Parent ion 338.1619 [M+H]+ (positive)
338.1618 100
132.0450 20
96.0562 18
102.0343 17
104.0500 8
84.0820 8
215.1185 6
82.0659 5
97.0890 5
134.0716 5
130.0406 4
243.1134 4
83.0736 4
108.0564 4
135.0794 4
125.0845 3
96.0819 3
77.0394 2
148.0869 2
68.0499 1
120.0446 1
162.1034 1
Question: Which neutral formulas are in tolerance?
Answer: C13H22F3N5S (-0.5 ppm), C11H24F4N3O2P (+1.2 ppm), C18H19N5O2 (+2.2 ppm), C15H25F2NO3S (+6.8 ppm); 37 CHNOPSFCl formulas within 10 ppm
Question: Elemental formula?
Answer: C18H19N5O2
Question: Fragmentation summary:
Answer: 132.0450 C8H6NO+, 102.0343 C7H4N+, 96.0562 C4H6N3+
Question: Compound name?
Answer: 4-(2-oxo-2-{4-[(pyridazin-3-yl)amino]piperidin-1-yl}ethoxy)benzonitrile
Question: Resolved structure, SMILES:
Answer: C1CN(C(=O)COc2ccc(C#N)cc2)CCC1Nc1cccnn1
Question: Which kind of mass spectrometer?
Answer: Bruker timsTOF Pro 2
Question: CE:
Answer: 20/40/60 eV combined
Question: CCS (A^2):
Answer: 175.2
